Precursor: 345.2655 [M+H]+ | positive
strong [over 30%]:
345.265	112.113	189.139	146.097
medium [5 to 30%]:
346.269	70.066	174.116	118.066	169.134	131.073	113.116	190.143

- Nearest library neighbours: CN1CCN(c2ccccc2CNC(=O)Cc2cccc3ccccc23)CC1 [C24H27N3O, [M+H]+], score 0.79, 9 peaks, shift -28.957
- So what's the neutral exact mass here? 344.2576
- Candidate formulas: C20H32N4O (+1.8 ppm), C10H30F2N10O (+2.9 ppm), C20H40S2 (+3.1 ppm); 11 CHNOPSFCl formulas within 10 ppm
- What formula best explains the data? C20H32N4O
- Report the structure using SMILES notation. CC1CCN(CC(=O)NCc2ccccc2N2CCN(C)CC2)CC1
- Identity: N-{[2-(4-methylpiperazin-1-yl)phenyl]methyl}-2-(4-methylpiperidin-1-yl)acetamide
- Instrument: Bruker timsTOF Pro 2
- Collision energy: 20/40/60 eV combined
- Collision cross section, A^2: 187.4
